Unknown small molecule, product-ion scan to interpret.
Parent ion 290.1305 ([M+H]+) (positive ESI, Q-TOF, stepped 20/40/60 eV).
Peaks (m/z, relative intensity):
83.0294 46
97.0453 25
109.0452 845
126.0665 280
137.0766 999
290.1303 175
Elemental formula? C15H16FN3O2. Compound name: 2-(4-fluorophenyl)-2-methyl-N-(6-methyl-2-oxo-1,2-dihydropyrimidin-4-yl)propanamide. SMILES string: Cc1cc(NC(=O)C(C)(C)c2ccc(F)cc2)nc(=O)[nH]1.
